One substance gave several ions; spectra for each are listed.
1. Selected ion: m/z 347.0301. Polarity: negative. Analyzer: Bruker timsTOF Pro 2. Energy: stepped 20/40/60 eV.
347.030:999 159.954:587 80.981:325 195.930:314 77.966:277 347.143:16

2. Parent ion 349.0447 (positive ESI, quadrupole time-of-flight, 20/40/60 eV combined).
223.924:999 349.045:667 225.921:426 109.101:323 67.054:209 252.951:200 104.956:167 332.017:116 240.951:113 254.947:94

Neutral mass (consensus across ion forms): 348.0374 from 347.0301 as [M-H]-, 348.0374 from 349.0447 as [M+H]+
{"formula": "C13H17ClN2O3S2", "fragments": "from the [M-H]- precursor, 195.930 C4H3ClNO2S2-, 159.954 C4H2NO2S2-, 80.981 C4HS-, 77.966 NO2S-", "smiles": "NS(=O)(=O)c1sc(Cl)cc1C(=O)NCCC1=CCCCC1"}
